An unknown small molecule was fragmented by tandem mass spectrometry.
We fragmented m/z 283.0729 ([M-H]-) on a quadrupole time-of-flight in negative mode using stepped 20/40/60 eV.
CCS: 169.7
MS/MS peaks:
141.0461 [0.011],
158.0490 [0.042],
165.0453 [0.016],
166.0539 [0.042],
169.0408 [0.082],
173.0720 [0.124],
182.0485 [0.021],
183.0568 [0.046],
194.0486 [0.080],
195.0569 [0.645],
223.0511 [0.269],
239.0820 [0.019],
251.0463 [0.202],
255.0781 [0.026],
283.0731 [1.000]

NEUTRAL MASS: 284.0797
FORMULA: C15H12N2O4
SMILES: COC(=O)c1ccc(Cc2nc3ccccc3c(=O)[nH]2)o1
